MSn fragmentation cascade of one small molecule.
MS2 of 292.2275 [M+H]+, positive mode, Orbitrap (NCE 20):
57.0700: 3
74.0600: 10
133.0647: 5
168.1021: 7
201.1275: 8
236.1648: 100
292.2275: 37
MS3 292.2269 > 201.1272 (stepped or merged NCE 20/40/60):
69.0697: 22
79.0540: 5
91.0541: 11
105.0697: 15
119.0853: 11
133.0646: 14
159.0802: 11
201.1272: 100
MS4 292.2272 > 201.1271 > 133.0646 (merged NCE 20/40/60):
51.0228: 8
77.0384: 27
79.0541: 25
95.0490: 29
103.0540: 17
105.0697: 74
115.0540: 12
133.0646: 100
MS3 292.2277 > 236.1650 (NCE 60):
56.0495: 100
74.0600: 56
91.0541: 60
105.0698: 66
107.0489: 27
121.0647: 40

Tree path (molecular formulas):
C18H30NO2+ -(C4H13NO)-> C14H17O+ -(C5H8)-> C9H9O+
C18H30NO2+ -(C4H8)-> C14H22NO2+
- Identify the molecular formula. C18H29NO2
- Likely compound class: Benzenoids > Phenol ethers
- Candidate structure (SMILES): CC(C)(C)NCC(O)COc1ccccc1C1CCCC1
- Identity: penbutolol
